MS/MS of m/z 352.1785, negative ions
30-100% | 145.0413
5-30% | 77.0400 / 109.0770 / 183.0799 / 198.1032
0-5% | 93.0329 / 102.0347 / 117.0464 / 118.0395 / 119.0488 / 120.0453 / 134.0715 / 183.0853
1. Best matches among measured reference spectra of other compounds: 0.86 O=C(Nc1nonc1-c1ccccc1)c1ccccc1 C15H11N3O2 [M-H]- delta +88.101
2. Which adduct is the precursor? [M-H]-
3. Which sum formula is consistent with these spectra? C19H23N5O2
4. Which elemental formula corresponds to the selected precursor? C19H22N5O2-
5. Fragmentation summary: 198.1032 C12H12N3-; 109.0770 C6H9N2-; 102.0347 C7H4N-; 77.0400 C6H5-
6. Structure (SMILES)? CCC(C)(NC(=O)c1ccccc1)c1noc(-c2cc(C(C)C)[nH]n2)n1
7. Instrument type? Bruker timsTOF Pro 2
8. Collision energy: 60 eV
9. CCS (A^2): 195.2
